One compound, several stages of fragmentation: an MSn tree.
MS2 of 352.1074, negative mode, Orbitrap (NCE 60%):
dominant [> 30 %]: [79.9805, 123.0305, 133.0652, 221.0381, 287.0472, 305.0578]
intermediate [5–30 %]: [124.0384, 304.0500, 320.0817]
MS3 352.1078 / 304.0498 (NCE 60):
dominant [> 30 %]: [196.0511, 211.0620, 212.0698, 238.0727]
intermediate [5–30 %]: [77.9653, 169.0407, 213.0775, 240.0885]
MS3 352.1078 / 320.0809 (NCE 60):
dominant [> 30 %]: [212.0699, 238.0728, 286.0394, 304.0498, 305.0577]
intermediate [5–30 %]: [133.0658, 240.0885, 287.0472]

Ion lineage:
C14H18N5O4S-, minus C2H8O gives C12H10N5O3S-
C14H18N5O4S-, minus CH4O gives C13H14N5O3S-
Determine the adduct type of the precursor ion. [M-H]-
What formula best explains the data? C14H19N5O4S
What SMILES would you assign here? CC(C)c1cc(OC)c(S(N)(=O)=O)cc1Oc1cnc(N)nc1N
Which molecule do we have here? Gefapixant
